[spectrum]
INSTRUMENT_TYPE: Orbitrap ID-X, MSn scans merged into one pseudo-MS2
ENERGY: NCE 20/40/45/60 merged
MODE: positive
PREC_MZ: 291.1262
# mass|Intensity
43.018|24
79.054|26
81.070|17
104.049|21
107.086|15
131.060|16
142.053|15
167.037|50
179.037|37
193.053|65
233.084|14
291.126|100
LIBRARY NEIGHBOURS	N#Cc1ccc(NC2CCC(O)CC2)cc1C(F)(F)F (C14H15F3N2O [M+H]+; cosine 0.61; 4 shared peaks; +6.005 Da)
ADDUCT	[M+H]+
NEUTRAL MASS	290.1186
CANDIDATE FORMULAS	C9H18F4N4S (+0.3 ppm), C13H22O5S (+0.4 ppm), C16H19ClN2O (+1.1 ppm), C14H15FN4O2 (+3.5 ppm); 14 CHNOPSFCl formulas within 5 ppm
FORMULA	C16H19ClN2O
FRAGMENTS	193.053 C10H10ClN2+, 179.037 C9H8ClN2+, 167.037 C8H8ClN2+, 79.054 C6H7+, 43.018 C2H3O+
RDBE	8
SMILES	Cc1c(N2C3CCC2CC(C)(O)C3)ccc(C#N)c1Cl
